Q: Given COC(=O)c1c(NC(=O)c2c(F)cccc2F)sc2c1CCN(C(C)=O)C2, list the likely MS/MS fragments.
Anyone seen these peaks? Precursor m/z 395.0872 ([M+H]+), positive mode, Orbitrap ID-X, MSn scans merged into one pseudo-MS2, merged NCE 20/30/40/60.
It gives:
141.015 100 C7H3F2O+
363.060 66 C17H13F2N2O3S+
125.005 40 C6H5OS+
63.023 27
134.060 23
176.071 23
53.039 17
141.026 16
321.050 16 C15H11F2N2O2S+
65.038 9
44.979 7
317.095 7
238.053 5 C11H12NO3S+
395.087 5 C18H17F2N2O4S+
292.024 5 C14H8F2NO2S+
97.010 5 C5H5S+
196.043 5 C9H10NO2S+
79.054 4
136.021 4 C7H6NS+
119.036 4 C7H5NO+
